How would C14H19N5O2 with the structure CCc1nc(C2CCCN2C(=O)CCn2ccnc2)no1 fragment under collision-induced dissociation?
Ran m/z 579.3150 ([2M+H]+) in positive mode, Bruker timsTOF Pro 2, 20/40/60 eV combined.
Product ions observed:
- S [over 30%]: 290.1610, 222.1242
- W [up to 5%]: 194.0944, 138.0691, 272.1513, 166.0973
Collision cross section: 242.5
